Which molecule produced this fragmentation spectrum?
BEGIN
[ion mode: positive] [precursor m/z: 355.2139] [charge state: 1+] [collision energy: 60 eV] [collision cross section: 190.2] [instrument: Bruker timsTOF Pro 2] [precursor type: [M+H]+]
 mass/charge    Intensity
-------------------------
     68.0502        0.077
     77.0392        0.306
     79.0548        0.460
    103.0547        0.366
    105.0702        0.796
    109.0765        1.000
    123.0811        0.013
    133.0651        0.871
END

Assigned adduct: [M+H]+. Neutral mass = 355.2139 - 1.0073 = 354.2066 Da.
Mass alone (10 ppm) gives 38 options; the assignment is C20H26N4O2, error +3.0 ppm, RDBE 10.
Diagnostic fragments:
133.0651 C9H9O+, loss of C11H18N4O
109.0765 C6H9N2+, loss of C14H18N2O2
105.0702 C8H9+, loss of C12H18N4O2
103.0547 C8H7+, loss of C12H20N4O2
79.0548 C6H7+, loss of C14H20N4O2
Suggested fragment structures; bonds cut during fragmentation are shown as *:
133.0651 *C(=O)c1ccc(CC)cc1
109.0765 *Cc1c(C)n[nH]c1C
105.0702 *c1ccc(CC)cc1
103.0547 *c1ccc(CC)cc1
The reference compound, CCc1ccc(C(=O)N2CCN(C(=O)Cc3c(C)n[nH]c3C)CC2)cc1, has the formula C20H26N4O2.
